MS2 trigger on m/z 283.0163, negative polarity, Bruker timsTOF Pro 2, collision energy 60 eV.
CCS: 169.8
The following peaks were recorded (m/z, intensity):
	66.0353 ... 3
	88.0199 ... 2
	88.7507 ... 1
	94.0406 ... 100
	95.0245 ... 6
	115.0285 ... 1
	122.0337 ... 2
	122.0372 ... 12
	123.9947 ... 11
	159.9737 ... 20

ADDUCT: [M-H]-
CANDIDATE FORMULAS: C11H10Cl2N4O (+1.4 ppm), C12H7F3N2OS (+1.6 ppm), C15H6F2N2S (+5.6 ppm); 59 CHNOPSFCl formulas within 10 ppm
FORMULA: C11H10Cl2N4O
SMILES: c1nnc(CCC(=O)Nc2ccc(Cl)c(Cl)c2)[nH]1
NAME: N-(3,4-dichlorophenyl)-3-(4H-1,2,4-triazol-3-yl)propanamide
